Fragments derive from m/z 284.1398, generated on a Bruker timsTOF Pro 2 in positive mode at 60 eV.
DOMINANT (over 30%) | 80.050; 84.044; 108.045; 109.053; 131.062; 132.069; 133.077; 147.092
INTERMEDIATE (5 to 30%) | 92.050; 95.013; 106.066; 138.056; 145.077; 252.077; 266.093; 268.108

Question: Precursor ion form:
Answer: [M+H]+
Question: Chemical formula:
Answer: C16H17N3O2
Question: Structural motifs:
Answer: amide, aniline nitrogen, benzene ring, pyridine
Question: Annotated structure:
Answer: CN1CCN(C(=O)c2ccc(=O)n(C)c2)c2ccccc21
Question: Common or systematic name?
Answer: 1-methyl-5-(4-methyl-1,2,3,4-tetrahydroquinoxaline-1-carbonyl)-1,2-dihydropyridin-2-one
